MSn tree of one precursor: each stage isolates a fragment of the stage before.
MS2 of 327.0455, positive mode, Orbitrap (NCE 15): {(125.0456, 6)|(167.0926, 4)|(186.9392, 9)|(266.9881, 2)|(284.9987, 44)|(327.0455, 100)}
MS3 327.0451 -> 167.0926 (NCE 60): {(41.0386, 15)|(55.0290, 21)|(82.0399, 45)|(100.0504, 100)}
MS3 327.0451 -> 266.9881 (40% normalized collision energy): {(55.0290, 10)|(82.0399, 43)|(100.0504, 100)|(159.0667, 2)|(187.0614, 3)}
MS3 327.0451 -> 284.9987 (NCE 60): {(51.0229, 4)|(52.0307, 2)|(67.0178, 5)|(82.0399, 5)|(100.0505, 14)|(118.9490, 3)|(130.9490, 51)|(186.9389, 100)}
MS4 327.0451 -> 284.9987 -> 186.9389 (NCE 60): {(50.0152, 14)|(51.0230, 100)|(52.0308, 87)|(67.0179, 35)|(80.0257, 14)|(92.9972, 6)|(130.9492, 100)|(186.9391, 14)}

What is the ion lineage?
C12H16BrN4O2+ -(C5H5BrO)-> C7H11N4O+
C12H16BrN4O2+ -(C3H8O)-> C9H8BrN4O+
C12H16BrN4O2+ -(C3H6)-> C9H10BrN4O2+ -(C3H6N4)-> C6H4BrO2+
1. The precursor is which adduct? [M+H]+
2. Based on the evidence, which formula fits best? C12H15BrN4O2
3. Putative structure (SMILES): c1(C)cc(Br)oc1C(=O)NCc1nncn1C(C)C
